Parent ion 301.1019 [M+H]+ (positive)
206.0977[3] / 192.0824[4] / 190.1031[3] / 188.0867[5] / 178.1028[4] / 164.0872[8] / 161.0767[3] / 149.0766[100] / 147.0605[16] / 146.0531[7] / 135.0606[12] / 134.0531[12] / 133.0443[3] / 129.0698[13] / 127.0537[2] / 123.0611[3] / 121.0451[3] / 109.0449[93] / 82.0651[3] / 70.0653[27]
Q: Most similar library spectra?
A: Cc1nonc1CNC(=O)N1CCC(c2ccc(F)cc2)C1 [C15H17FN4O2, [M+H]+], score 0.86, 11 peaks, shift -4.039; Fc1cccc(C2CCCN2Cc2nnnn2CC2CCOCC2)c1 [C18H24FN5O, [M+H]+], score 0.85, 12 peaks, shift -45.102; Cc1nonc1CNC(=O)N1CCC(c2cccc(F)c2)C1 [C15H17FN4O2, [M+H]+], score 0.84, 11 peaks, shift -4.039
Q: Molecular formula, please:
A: C13H17FN2O3S
Q: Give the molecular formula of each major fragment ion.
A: 164.0872 C10H11FN+; 149.0766 C10H10F+; 147.0605 C10H8F+; 135.0606 C9H8F+; 134.0531 C9H7F+; 129.0698 C10H9+; 109.0449 C7H6F+; 70.0653 C4H8N+
Q: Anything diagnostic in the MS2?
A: 109.0449 = fluorobenzyl; 70.0653 = pyrrolinium (proline/pyrrolidine immonium)
Q: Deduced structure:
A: CNS(=O)(=O)CC(=O)N1CCCC1c1cccc(F)c1
Q: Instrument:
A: Bruker timsTOF Pro 2
Q: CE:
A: 40 eV
Q: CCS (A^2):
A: 162.5
